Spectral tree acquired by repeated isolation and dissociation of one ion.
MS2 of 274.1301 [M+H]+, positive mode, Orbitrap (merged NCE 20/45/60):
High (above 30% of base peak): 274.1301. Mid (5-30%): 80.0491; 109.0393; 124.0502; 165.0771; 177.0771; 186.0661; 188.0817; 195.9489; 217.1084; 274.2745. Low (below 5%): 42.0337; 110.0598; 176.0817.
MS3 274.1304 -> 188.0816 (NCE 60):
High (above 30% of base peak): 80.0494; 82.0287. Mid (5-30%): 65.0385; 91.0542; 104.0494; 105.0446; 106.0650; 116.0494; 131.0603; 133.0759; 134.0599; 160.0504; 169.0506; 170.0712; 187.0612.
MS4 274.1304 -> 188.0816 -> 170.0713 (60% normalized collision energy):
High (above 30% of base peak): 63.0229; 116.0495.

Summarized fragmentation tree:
C13H16N5O2+ -(C3H6N2O)-> C10H10N3O+ -(H2O)-> C10H8N3+
FORMULA: C13H15N5O2
SMILES: Cc1noc2ncnc(N3CCC4(CNC(=O)C4)C3)c12
